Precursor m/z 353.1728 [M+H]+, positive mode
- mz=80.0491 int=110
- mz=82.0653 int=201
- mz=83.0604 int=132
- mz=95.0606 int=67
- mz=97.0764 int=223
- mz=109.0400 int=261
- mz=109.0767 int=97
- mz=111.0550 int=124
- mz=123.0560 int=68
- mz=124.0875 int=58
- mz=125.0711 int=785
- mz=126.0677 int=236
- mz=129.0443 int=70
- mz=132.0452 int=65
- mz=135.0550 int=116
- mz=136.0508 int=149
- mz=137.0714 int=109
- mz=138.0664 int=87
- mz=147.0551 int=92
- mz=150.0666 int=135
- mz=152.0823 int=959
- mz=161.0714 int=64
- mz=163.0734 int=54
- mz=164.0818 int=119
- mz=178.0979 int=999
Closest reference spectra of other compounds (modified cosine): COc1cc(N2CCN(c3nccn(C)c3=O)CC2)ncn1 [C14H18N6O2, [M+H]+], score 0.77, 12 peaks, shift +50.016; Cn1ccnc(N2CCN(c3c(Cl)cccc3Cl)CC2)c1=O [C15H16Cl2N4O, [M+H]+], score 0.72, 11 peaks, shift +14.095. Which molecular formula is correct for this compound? C18H20N6O2. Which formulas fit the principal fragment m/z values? 178.0979 C9H12N3O+; 152.0823 C7H10N3O+; 126.0677 C5H8N3O+; 109.0400 C5H5N2O+; 97.0764 C5H9N2+. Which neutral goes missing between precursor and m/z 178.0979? C9H9N3O. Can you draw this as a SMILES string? Cn1ccnc(N2CCN(Cc3nc4ccccc4c(=O)[nH]3)CC2)c1=O. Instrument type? Bruker timsTOF Pro 2. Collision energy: 60 eV. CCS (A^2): 187.3.
